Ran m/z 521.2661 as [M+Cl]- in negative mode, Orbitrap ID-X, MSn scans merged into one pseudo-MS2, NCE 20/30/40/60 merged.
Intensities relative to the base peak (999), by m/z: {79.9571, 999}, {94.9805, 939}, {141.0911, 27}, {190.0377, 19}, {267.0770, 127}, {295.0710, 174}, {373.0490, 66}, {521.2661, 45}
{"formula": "C29H42O6", "smiles": "CC12CCC(=O)C=C1CCC1C2C(O)CC2(C)C1CCC2(O)C(=O)COC(=O)CCC1CCCC1", "name": "Hydrocortisone cypionate"}
